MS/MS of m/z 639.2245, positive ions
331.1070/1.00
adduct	[2M+Na]+
neutral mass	308.1172
formula	C15H17FN2O4
precursor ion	C30H34F2N4NaO8+
fragments	331.1070 C15H17FN2NaO4+
instrument	Bruker timsTOF Pro 2
collision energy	60 eV
ccs	225.0
